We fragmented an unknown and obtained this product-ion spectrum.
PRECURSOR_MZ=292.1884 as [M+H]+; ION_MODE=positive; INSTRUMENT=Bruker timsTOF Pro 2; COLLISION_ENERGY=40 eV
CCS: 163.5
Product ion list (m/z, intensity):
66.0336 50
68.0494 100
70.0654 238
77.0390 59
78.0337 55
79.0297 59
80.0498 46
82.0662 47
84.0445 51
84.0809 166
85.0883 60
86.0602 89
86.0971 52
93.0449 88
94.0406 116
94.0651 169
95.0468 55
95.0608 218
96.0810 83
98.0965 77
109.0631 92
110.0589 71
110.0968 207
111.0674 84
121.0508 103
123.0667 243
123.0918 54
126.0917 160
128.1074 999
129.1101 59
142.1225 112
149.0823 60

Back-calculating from [M+H]+, 292.1884 - 1.0073 yields a neutral mass of 291.1811 Da.
Formula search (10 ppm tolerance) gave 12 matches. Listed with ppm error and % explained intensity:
C13H21N7O +1.3 ppm, 97%
C10H22FN7O2 -2.7 ppm, 78%
C11H26N5O2P -4.4 ppm, 78%
C17H25NO3 -8.0 ppm, 70%
Note: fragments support C13H21N7O best. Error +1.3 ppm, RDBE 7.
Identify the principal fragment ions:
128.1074 C7H14NO+, loss of C6H8N6
110.0968 C7H12N+, loss of C6H10N6O
94.0651 C6H8N+, loss of C7H14N6O
84.0809 C5H10N+, loss of C8H12N6O
70.0654 C4H8N+, loss of C9H14N6O
Cleaved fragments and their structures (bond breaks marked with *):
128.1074 *CN1CC(C)OC(C)C1
Verdict: CC1CN(CCCNc2ccc3nnnn3n2)CC(C)O1 (formula C13H21N7O).
